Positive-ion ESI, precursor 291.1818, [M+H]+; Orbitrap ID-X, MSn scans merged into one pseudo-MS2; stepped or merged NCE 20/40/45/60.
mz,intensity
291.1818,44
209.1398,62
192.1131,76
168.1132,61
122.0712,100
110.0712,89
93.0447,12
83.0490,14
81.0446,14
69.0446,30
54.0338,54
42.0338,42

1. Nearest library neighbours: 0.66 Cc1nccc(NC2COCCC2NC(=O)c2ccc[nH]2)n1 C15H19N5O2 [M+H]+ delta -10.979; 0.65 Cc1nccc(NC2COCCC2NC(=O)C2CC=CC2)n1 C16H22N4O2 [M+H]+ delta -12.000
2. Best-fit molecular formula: C15H22N4O2
3. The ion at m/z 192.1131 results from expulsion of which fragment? C5H9NO
4. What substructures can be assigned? amide, pyrimidine
5. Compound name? 2-methyl-N-[(3S,4S)-3-[(2-methylpyrimidin-4-yl)amino]oxan-4-yl]cyclopropane-1-carboxamide
6. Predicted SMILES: C1CC(NC(=O)C2CC2C)C(Nc2ccnc(C)n2)CO1
